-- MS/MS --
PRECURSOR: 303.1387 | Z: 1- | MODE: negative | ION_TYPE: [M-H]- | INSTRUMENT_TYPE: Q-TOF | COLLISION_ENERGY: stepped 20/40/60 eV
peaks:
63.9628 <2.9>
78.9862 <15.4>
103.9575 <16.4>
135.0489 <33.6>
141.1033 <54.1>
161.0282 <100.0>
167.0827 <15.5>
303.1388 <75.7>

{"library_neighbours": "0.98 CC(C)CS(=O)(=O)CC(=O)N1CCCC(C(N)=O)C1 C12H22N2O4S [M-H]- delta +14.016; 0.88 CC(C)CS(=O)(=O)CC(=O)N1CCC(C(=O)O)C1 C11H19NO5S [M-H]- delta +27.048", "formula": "C13H24N2O4S", "fragments": "167.0827 C8H11N2O2-; 161.0282 C6H9O3S-; 141.1033 C7H13N2O-; 135.0489 C5H11O2S-; 103.9575 C2O3S-", "groups": "amide, sulfone, piperidine", "smiles": "CC(C)CS(=O)(=O)CC(=O)N1CC(C(N)=O)CCC1C"}
